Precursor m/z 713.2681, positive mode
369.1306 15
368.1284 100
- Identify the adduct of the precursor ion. [2M+Na]+
- What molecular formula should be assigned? C19H20FNO4
- Instrument: Bruker timsTOF Pro 2
- Energy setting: 20/40/60 eV combined
- CCS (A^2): 251.8
